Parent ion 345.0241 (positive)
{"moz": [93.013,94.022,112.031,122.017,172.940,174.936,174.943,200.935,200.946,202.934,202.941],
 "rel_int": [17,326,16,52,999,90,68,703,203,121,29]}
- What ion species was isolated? [M+H]+
- Theoretical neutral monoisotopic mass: 344.0172
- From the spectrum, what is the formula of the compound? C13H14BrFN2O3
- Ion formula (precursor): C13H15BrFN2O3+
- Detected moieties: amide, alcohol, benzene ring, piperidine, aryl fluoride, aryl bromide
- Structural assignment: NC(=O)C1(O)CCCN(C(=O)c2ccc(F)cc2Br)C1
- Library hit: 1-(2-bromo-4-fluorobenzoyl)-3-hydroxypiperidine-3-carboxamide
- Instrument: Bruker timsTOF Pro 2
- CE: 60 eV
- Collision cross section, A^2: 161.2
